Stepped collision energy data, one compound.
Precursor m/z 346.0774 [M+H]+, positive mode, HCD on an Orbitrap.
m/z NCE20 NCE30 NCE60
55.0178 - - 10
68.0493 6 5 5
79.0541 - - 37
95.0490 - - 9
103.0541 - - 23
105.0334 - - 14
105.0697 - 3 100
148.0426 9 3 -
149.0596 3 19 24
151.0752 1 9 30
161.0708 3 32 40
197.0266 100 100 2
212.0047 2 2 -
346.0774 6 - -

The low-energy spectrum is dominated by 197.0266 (C9H9O3S+), the high-energy spectrum by 105.0697 (C8H9+).
FORMULA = C14H19NO5S2
SMILES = C1(S(C)(=O)=O)CCN(S(=O)(=O)c2ccc3c(c2)CCCO3)C1
